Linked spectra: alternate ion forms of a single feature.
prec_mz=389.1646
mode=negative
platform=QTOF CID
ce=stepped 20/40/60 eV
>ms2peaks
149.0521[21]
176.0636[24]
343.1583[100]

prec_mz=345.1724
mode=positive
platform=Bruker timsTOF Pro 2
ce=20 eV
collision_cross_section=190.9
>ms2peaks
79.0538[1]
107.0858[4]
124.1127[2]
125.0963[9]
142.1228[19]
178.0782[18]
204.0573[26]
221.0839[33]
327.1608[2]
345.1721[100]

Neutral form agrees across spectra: 344.1664 from 389.1646 as [M+HCOO]-; 344.1651 from 345.1724 as [M+H]+.
Formula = C18H21FN4O2
Fragments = from the [M+H]+ precursor, 221.0839 C10H10FN4O+; 204.0573 C10H7FN3O+; 178.0782 C9H9FN3+; 142.1228 C8H16NO+; 125.0963 C8H13O+
Smiles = O=C(Nc1cnn(-c2ccccc2F)c1)NC1CCCC2OCCC12
